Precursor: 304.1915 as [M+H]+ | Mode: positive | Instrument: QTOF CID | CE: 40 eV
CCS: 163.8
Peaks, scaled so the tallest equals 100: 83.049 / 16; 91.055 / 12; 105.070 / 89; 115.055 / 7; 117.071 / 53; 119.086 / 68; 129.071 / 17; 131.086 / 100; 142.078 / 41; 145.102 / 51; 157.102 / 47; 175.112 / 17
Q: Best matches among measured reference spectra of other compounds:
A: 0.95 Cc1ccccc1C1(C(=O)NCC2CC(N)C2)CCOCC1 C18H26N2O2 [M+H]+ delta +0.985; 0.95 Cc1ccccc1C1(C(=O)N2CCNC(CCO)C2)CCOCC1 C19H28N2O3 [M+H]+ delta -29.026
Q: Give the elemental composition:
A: C18H25NO3
Q: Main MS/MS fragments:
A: 145.102 C11H13+, 131.086 C10H11+, 119.086 C9H11+, 117.071 C9H9+, 105.070 C8H9+
Q: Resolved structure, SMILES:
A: Cc1ccccc1C1(C(=O)N2CCOC(C)C2)CCOCC1
